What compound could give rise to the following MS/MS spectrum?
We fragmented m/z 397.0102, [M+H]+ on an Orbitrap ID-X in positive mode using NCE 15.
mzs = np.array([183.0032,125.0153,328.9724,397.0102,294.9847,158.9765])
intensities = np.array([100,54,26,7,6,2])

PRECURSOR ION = C18H16Cl3N2S+
DIAGNOSTIC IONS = 125.0153 = chlorobenzyl
FORMULA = C18H15Cl3N2S
RDBE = 11
GROUPS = thioether, benzene ring, imidazole, aryl chloride
SMILES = Clc1ccc(CSC(Cn2ccnc2)c2ccc(Cl)cc2Cl)cc1
NAME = sulconazole
